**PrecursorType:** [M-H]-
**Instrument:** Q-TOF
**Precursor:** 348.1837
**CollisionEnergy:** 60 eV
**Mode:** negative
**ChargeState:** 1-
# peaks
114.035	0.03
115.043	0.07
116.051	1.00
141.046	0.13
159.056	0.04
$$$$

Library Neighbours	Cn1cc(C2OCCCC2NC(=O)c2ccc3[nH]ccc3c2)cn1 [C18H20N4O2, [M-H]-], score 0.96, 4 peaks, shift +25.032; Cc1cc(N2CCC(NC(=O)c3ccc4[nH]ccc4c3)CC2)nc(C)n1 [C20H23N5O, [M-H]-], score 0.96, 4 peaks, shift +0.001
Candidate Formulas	C12H25ClFN9 (+1.2 ppm), C20H23N5O (+2.1 ppm), C9H25F2N7O5 (+7.0 ppm); 29 CHNOPSFCl formulas within 10 ppm
Formula	C20H23N5O
Precursor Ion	C20H22N5O-
Fragments	159.056 C9H7N2O-, 141.046 C9H5N2-, 116.051 C8H6N-, 115.043 C8H5N-
Groups	amide, benzene ring, indole, piperidine, pyrimidine
Smiles	Cc1cc(N2CCC(NC(=O)c3ccc4cc[nH]c4c3)CC2)nc(C)n1
Name	N-[1-(2,6-dimethylpyrimidin-4-yl)piperidin-4-yl]-1H-indole-6-carboxamide
